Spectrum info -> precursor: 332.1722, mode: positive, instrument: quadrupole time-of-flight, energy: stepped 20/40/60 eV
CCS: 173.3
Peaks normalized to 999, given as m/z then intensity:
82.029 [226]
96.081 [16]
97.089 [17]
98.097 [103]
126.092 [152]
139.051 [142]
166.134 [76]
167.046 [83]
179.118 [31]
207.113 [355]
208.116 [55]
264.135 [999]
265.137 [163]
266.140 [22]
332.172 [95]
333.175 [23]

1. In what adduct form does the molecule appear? [M+H]+
2. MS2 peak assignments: 264.135 C13H18N3O3+, 126.092 C7H12NO+, 82.029 C4H4NO+
3. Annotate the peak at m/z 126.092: C7H12NO+
4. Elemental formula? C16H21N5O3
5. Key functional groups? amide; piperidine; pyrazole; pyrimidine
6. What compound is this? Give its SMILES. Cn1c(=O)ccn(CC(=O)N2CCCCC2Cn2cccn2)c1=O
